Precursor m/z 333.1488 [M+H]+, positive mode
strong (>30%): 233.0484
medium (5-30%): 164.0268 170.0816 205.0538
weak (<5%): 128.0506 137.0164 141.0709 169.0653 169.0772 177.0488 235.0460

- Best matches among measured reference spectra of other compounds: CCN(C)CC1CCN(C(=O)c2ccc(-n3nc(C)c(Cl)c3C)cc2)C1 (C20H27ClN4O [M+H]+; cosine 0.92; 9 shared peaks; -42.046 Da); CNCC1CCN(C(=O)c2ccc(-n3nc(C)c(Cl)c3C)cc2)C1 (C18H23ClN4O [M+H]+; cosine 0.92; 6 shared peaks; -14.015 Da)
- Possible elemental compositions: C17H21ClN4O (+3.4 ppm), C13H26ClFO6 (+4.0 ppm), C17H20F4O2 (+4.8 ppm), C11H22F2N2O7 (+6.1 ppm), C17H26F2S2 (-8.7 ppm); 56 CHNOPSFCl formulas within 10 ppm
- Molecular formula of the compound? C17H21ClN4O
- Formula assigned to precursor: C17H22ClN4O+
- Rings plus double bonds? 9
- What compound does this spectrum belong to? 1-{1-[4-(4-chloro-3,5-dimethyl-1H-pyrazol-1-yl)benzoyl]pyrrolidin-3-yl}methanamine
- 2D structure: Cc1nn(-c2ccc(C(=O)N3CCC(CN)C3)cc2)c(C)c1Cl
- Which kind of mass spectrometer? Bruker timsTOF Pro 2
- Energy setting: 40 eV
- CCS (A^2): 189.8
